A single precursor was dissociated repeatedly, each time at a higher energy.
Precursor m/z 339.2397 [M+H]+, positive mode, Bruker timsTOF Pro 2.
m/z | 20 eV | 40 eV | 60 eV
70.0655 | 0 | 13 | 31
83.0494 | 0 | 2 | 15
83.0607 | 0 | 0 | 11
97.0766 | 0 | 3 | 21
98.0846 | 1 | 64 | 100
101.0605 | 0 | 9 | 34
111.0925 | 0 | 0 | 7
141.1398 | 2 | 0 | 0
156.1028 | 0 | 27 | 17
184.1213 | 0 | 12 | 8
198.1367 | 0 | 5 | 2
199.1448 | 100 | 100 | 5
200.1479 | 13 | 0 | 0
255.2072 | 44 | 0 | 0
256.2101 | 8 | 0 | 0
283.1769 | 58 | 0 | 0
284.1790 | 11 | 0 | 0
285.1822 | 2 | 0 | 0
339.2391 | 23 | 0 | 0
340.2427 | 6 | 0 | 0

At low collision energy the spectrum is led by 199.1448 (C10H19N2O2+); at high energy, 98.0846 (C5H10N2+) takes over.
Question: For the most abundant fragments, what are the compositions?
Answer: 283.1769 C13H23N4O3+, 255.2072 C14H27N2O2+, 199.1448 C10H19N2O2+, 184.1213 C9H16N2O2+, 156.1028 C8H14NO2+, 101.0605 C5H9O2+, 98.0846 C5H10N2+, 97.0766 C5H9N2+
Question: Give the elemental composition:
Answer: C17H30N4O3
Question: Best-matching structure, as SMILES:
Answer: Cc1noc(C2CN(CCCCC(=O)OC(C)(C)C)CCN2C)n1
